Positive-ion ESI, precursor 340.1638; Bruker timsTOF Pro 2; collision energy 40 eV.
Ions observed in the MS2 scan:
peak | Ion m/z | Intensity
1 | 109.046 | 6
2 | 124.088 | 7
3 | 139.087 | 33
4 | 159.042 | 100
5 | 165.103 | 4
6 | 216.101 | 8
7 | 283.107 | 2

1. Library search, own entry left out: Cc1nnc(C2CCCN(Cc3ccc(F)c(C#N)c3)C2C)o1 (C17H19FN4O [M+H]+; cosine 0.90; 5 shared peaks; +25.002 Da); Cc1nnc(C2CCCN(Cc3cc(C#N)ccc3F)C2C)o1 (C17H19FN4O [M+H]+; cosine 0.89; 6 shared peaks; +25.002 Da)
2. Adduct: [M+H]+
3. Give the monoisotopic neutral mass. 339.1558
4. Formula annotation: C17H20F3N3O
5. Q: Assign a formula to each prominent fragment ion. 216.101 C11H13F3N+; 165.103 C9H13N2O+; 159.042 C8H6F3+; 139.087 C7H11N2O+
6. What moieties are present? tertiary amine, benzene ring, piperidine, trifluoromethyl
7. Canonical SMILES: Cc1nnc(C2CCCN(Cc3ccccc3C(F)(F)F)C2C)o1
